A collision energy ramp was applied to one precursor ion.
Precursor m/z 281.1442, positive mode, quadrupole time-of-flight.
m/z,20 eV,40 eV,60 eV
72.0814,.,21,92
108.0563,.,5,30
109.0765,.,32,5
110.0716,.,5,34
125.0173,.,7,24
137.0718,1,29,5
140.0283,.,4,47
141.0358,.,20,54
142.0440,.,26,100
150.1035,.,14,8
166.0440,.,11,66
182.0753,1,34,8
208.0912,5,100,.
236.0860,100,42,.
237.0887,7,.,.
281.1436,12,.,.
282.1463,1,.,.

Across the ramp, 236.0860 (C11H14N3OS+) is the base peak at the low end and 142.0440 (C5H8N3S+) at the high end.
adduct: [M+H]+
fragments: 236.0860 C11H14N3OS+; 208.0912 C10H14N3S+; 182.0753 C8H12N3S+; 166.0440 C7H8N3S+; 150.1035 C8H12N3+; 142.0440 C5H8N3S+; 140.0283 C5H6N3S+; 125.0173 C5H5N2S+
formula: C13H20N4OS
smiles: CCNC(=O)C(C)Sc1nnc(C2CC2)n1C1CC1
name: 2-[(4,5-dicyclopropyl-4H-1,2,4-triazol-3-yl)sulfanyl]-N-ethylpropanamide
